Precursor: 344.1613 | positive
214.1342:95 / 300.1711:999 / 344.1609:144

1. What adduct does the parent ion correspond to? [M+H]+
2. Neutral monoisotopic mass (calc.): 343.1532
3. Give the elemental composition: C18H21N3O4
4. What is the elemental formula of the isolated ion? C18H22N3O4+
5. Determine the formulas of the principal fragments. 300.1711 C17H22N3O2+; 214.1342 C13H16N3+
6. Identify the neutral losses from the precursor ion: CO2 (carbon dioxide) to 300.1711
7. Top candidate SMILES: COC(C)(C(=O)O)C(=O)Nc1cccc(-c2cn3c(n2)CCCC3)c1
8. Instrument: Bruker timsTOF Pro 2
9. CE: 20 eV
10. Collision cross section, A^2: 192.3
